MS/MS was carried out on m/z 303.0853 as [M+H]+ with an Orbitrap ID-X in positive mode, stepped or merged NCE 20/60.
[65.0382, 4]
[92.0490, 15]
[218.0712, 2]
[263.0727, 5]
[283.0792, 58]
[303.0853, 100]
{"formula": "C15H9F3N4", "precursor_ion": "C15H10F3N4+", "fragments": "283.0792 C15H9F2N4+; 263.0727 C15H8FN4+", "smiles": "FC(F)(F)c1nc2ccc(-c3nc4ccccc4[nH]3)cc2[nH]1"}
